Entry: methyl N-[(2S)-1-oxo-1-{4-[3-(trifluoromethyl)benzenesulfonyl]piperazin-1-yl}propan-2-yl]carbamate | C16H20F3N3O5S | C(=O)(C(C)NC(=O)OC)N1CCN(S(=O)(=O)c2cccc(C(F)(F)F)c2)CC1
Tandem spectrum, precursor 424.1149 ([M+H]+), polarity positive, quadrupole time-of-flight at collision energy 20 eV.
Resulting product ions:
**S (over 30%)** 102.056 [C4H8NO2+] / 295.072
**M (5 to 30%)** 130.051 [C5H8NO3+] / 297.069 / 392.089 [C15H17F3N3O4S+] / 424.115 [C16H21F3N3O5S+]
